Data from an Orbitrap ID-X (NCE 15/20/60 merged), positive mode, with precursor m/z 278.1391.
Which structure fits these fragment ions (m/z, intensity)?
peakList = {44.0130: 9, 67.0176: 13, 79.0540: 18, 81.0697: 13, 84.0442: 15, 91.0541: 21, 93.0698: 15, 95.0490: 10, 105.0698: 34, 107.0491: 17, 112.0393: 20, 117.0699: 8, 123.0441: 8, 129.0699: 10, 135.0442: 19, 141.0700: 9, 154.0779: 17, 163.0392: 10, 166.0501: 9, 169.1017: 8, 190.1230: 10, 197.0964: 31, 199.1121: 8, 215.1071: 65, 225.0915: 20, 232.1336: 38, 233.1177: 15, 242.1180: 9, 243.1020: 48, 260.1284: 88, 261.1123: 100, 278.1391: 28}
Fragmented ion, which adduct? [M+H]+. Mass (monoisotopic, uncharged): 277.1314. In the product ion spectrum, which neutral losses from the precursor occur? H3N (ammonia) to 261.1123; H2O (water) to 260.1284; CH2O2 (formic acid (or H2O + CO)) to 232.1336. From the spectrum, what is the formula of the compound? C15H19NO4. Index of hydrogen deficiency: 7. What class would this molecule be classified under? Terpene lactones. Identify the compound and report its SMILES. CC(=CC(=O)CC12C(=O)OC3(C)CCC1CC32)C(N)=O. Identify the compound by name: Pinthunamide.
